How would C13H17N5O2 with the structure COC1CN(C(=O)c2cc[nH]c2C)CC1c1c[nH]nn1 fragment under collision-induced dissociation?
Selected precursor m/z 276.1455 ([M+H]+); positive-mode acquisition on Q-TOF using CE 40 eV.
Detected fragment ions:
abundant [>30%]: [108.045 [C6H6NO+]]
less abundant [5-30%]: [80.049 [C5H6N+] / 169.109 [C7H13N4O+] / 137.083 [C6H9N4+]]
low abundance [<5%]: [92.049 [C6H6N+] / 82.065 [C5H8N+] / 112.076 [C6H10NO+]]
CCS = 161.8
